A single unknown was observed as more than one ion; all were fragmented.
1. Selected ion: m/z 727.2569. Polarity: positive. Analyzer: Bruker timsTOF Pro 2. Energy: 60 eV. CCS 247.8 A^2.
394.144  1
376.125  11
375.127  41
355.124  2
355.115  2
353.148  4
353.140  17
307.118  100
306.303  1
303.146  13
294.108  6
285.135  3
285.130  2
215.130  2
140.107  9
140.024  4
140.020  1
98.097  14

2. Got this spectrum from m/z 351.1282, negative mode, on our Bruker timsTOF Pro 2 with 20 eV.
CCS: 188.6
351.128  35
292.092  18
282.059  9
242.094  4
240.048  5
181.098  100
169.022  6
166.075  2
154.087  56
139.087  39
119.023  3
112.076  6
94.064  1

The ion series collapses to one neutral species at 352.1338 from 727.2569 as [2M+Na]+, 352.1355 from 351.1282 as [M-H]-.
Candidate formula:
C16H18F2N4O3
Assign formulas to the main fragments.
from the [M-H]- precursor, 292.092 C14H12F2N3O2-, 242.094 C13H12N3O2-, 112.076 C6H10NO-
SMILES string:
CC(=O)NC(c1nc(-c2ccnc(OC(F)F)c2)no1)C1CCCC1
